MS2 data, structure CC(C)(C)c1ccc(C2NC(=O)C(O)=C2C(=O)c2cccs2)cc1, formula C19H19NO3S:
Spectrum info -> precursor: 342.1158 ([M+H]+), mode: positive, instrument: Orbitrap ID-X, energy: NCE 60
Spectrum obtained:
57.070 [7] [C4H9+] 110.990 [100] [C5H3OS+] 157.029 [7] [C10H5O2+] 175.040 [4]
